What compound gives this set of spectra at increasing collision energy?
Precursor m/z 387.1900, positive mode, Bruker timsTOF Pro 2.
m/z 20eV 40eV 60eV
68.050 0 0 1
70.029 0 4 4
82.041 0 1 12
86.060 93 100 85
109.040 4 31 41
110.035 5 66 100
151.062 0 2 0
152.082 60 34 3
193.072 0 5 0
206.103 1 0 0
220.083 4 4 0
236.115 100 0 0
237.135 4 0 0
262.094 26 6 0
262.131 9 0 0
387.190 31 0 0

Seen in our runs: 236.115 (C10H14N5O2+) tops the low-energy scan, 110.035 (C4H4N3O+) tops the high-energy scan.
Precursor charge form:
[M+H]+
Neutral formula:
C17H22N8O3
Deduced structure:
CC(C)n1ccc(NC(=O)N2CCOCC2c2noc(-c3cnn(C)c3)n2)n1
